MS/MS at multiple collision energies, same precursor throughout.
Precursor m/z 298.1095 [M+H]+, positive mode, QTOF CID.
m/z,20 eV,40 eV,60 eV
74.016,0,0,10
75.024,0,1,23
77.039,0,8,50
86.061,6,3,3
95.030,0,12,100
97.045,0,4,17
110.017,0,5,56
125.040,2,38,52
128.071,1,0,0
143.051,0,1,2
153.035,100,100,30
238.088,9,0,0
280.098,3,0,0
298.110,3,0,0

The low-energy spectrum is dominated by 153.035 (C8H6FO2+), the high-energy spectrum by 95.030 (C6H4F+).
Which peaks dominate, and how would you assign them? 153.035 C8H6FO2+, 125.040 C7H6FO+, 110.017 C6H3FO+, 97.045 C6H6F+, 95.030 C6H4F+
Provide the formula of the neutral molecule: C14H16FNO5
Can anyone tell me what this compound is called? 2-[4-(4-fluoro-3-methoxybenzoyl)morpholin-3-yl]acetic acid
What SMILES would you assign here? COc1cc(C(=O)N2CCOCC2CC(=O)O)ccc1F
